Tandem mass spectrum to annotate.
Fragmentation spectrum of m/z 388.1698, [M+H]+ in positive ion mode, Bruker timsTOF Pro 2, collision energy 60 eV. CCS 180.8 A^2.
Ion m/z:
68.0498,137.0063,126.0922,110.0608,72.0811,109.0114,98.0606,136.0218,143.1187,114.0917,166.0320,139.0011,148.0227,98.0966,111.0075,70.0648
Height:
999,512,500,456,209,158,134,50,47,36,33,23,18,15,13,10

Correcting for [M+H]+, the parent compound comes out at 388.1698 - 1.0073 = 387.1625 Da.
A 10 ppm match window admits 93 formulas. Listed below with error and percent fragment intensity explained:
C13H25N9OS2 +0.5 ppm, 99%
C17H26FN3O4S -0.7 ppm, 98%
C18H30NO4PS -2.0 ppm, 96%
C20H25N3O3S +2.2 ppm, 98%
Although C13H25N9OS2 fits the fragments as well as C20H25N3O3S does, the formula is C20H25N3O3S (+2.2 ppm, RDBE 10).
MS2 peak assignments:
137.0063 C7H5OS+, loss of C13H21N3O2
126.0922 C7H12NO+, loss of C13H14N2O2S
110.0608 C6H8NO+, loss of C14H18N2O2S
72.0811 C4H10N+, loss of C16H16N2O3S
68.0498 C4H6N+, loss of C16H20N2O3S
Bond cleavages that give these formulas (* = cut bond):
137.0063 *Sc1ccccc1C(*)=O
126.0922 *CCC(=O)N1CCCC1
110.0608 *Cc1c(C)noc1C
72.0811 *N1CCCC1
Answer: 2-{[(3,5-dimethyl-1,2-oxazol-4-yl)methyl]sulfanyl}-N-[3-oxo-3-(pyrrolidin-1-yl)propyl]benzamide; C20H25N3O3S; C1CCCN1C(=O)CCNC(=O)c1ccccc1SCc1c(C)noc1C
